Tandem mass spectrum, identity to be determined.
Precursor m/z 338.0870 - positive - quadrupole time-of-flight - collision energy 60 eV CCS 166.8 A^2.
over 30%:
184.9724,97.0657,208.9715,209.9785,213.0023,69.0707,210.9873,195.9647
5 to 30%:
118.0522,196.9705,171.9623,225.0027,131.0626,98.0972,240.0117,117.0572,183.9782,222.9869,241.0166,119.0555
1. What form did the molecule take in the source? [M+H]+
2. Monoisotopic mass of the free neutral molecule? 337.0790
3. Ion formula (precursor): C15H21BrN3O+
4. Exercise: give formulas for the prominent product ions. 208.9715 C8H6BrN2+; 184.9724 C6H6BrN2+; 97.0657 C6H9O+
5. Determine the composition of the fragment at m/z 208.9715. C8H6BrN2+
6. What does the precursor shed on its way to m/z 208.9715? C7H15NO
7. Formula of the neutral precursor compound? C15H20BrN3O
8. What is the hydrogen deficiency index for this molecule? 7
9. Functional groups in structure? amide; piperidine; pyrimidine; aryl bromide
10. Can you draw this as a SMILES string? c1nc(C2CCCN(C(=O)C3(CC)CC3)C2)ncc1Br
